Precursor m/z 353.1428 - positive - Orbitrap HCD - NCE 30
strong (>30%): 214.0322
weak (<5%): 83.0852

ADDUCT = [M+H]+
NEUTRAL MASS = 352.1358
FORMULA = C19H20N4OS
FRAGMENTS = 214.0322 C12H8NOS+
SMILES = Cc1[nH]ncc1CCCNCc1ccc(-c2nc3ccccc3s2)o1
